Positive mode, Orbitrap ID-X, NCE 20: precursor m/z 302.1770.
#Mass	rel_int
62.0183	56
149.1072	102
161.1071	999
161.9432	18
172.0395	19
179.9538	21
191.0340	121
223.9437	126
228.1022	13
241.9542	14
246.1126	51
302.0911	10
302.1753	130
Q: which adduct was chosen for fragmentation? [M+H]+. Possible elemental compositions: C8H24FN7O2S (+0.3 ppm), C16H20FN5 (-1.8 ppm), C15H24FNO4 (+2.6 ppm), C11H23N7OS (+4.1 ppm); 7 CHNOPSFCl formulas within 5 ppm. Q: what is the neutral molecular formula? C16H20FN5. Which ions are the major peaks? 246.1126 C12H13FN5+. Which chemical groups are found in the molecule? pyridine; pyrrolidine; pyrimidine; aryl fluoride. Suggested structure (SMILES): C1CCCN1c1ncccc1CNc1ncnc(CC)c1F.
